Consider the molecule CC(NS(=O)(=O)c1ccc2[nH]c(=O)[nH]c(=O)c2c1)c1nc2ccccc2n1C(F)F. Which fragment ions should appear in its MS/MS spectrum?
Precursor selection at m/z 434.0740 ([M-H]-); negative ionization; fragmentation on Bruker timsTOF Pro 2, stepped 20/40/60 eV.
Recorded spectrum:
       MZ Intensity
-------------------
  160.028      0.48
  175.039      0.11
  176.023      0.03
  197.003      0.11
  223.019      0.06
  223.990      0.08
  240.009      0.09
  266.025      0.22
  391.069      0.03
  434.075      1.00
CCS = 184.0
